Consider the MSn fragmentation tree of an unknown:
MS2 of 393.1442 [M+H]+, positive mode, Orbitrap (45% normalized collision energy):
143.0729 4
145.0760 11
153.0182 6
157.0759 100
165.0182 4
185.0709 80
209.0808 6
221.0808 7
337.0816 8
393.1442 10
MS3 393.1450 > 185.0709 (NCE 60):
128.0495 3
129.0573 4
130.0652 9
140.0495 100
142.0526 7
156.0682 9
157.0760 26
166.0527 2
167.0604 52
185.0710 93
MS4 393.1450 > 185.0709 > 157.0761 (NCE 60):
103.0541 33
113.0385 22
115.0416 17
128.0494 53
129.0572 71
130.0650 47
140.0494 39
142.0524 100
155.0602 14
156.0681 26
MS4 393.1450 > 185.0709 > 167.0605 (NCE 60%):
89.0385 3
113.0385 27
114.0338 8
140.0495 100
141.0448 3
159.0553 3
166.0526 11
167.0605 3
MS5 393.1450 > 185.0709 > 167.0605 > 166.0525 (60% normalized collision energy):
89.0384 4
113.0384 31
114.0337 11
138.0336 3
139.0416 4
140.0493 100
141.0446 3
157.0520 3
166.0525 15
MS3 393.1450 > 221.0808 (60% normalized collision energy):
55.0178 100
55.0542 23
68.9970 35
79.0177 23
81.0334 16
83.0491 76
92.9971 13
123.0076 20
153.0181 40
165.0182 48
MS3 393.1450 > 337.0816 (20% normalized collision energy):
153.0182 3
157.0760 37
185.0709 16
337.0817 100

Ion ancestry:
C22H21N2O5+ -(C11H12O4)-> C11H9N2O+ -(CO)-> C10H9N2+
C22H21N2O5+ -(C11H12O4)-> C11H9N2O+ -(H2O)-> C11H7N2+ -(H)-> C11H6N2+
C22H21N2O5+ -(C10H8N2O)-> C12H13O4+
C22H21N2O5+ -(C4H8)-> C18H13N2O5+
formula: C22H20N2O5
smiles: c12cccc(NC(=O)COc3cc(O)c4c(c3)OC(C)(C)CC4=O)c1cccn2
name: 2-[(5-hydroxy-2,2-dimethyl-4-oxo-3,4-dihydro-2H-chromen-7-yl)oxy]-N-(5-quinolinyl)acetamide
